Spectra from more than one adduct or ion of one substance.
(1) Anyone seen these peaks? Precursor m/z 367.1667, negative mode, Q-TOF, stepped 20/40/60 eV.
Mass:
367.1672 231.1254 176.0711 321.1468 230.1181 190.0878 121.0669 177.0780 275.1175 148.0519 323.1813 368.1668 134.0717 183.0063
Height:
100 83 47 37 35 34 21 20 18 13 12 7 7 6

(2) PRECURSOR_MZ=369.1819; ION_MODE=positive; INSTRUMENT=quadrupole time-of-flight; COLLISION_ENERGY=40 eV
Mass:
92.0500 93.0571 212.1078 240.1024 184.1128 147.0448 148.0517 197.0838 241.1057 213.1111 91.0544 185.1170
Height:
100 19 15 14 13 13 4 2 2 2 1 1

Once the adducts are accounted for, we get 368.1740 from 367.1667 as [M-H]-, 368.1746 from 369.1819 as [M+H]+.
Best-fit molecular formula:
C21H24N2O4
Fragment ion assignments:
from the [M+H]+ precursor, 240.1024 C15H14NO2+, 212.1078 C14H14NO+, 184.1128 C13H14N+, 147.0448 C9H7O2+, 92.0500 C6H6N+
Any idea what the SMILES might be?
N1(C(=O)c2cc(C)c(OCc3cccnc3)c(C)c2)CCCC(C(=O)O)C1
